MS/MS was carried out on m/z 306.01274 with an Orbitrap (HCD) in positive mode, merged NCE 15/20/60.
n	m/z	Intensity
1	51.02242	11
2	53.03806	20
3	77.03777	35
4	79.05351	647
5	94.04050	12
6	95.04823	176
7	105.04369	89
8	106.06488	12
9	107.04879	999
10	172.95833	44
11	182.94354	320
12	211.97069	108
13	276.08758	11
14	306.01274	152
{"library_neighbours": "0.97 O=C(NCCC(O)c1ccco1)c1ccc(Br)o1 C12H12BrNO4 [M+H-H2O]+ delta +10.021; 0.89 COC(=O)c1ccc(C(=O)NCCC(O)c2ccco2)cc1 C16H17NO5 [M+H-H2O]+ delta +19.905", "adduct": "[M+H-H2O]+", "formula": "C14H14BrNO3", "smiles": "O=C(NCCC(O)c1ccoc1)c1cccc(Br)c1"}
